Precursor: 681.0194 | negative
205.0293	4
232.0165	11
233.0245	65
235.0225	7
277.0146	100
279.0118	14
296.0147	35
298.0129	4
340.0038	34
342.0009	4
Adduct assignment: [2M-H]-
exact_mass_neutral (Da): 341.0125
Suggest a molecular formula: C14H12ClNO5S
Can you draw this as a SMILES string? CS(=O)Cc1cc(NC(=O)c2cc(C(=O)O)co2)ccc1Cl
Instrument: Bruker timsTOF Pro 2
Energy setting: 40 eV
CCS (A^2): 267.3
